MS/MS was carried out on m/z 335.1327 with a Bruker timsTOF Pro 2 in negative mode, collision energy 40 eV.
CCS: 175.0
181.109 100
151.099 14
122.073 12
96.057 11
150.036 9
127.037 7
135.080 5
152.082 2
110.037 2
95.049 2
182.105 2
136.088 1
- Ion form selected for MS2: [M-H]-
- What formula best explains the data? C16H18F2N4O2
- Canonical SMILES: Cc1nnc(C2OCCC2CNC(=O)Cc2ccc(F)cc2F)[nH]1
